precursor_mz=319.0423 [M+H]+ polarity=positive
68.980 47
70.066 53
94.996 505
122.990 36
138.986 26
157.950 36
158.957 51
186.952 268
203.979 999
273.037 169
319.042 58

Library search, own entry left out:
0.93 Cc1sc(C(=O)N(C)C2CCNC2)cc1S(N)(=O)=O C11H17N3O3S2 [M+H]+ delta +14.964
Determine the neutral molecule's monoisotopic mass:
318.0344
Q: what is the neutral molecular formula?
C11H14N2O5S2
Peak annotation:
273.037 C10H13N2O3S2+, 203.979 C6H6NO3S2+, 186.952 C6H3O3S2+, 158.957 C5H3O2S2+, 157.950 C5H2O2S2+, 122.990 C6H3OS+, 94.996 C5H3S+, 70.066 C4H8N+
Can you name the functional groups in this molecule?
carboxylic acid, amide, sulfonamide, pyrrolidine, thiophene
Structure, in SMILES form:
Cc1sc(C(=O)N2CCCC2C(=O)O)cc1S(N)(=O)=O
Instrument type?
Bruker timsTOF Pro 2
Energy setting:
20/40/60 eV combined
Collision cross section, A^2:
171.9
